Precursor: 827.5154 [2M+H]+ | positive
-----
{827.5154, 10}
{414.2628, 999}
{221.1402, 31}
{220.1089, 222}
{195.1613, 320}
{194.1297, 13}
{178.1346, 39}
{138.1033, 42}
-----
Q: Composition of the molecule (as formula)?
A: C21H31N7O2
Q: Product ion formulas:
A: 220.1089 C11H14N3O2+; 195.1613 C10H19N4+; 138.1033 C7H12N3+
Q: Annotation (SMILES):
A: CCC(NC(=O)Nc1ccc(N2CCOCC2)nc1C)c1nnc2n1CCCCC2
Q: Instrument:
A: Bruker timsTOF Pro 2
Q: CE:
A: stepped 20/40/60 eV
Q: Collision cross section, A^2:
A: 284.7
